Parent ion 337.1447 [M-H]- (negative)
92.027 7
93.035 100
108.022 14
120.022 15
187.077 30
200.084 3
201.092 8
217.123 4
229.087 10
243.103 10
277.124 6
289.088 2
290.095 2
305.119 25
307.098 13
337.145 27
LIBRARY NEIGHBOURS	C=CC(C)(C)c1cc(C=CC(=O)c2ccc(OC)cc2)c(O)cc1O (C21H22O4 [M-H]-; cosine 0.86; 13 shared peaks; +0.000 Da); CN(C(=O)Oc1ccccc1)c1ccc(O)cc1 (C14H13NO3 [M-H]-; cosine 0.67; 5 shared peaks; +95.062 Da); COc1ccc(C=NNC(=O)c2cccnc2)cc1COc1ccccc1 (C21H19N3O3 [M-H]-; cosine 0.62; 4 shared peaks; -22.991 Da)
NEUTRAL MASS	338.1518
CANDIDATE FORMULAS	C21H22O4 (+0.5 ppm), C9H23ClN10S (+1.0 ppm), C22H23FS (+4.5 ppm); 26 CHNOPSFCl formulas within 5 ppm
FORMULA	C21H22O4
PRECURSOR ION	C21H21O4-
CLASS	Phenylpropanoids and polyketides > Linear 1,3-diarylpropanoids
SMILES	C=C(C)C(C)c1cc(C=CC(=O)c2ccc(O)cc2)c(OC)cc1O
NAME	Licochalcone E
MAIN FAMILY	Fabaceae
INSTRUMENT	Orbitrap ID-X
COLLISION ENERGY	45% (normalized)
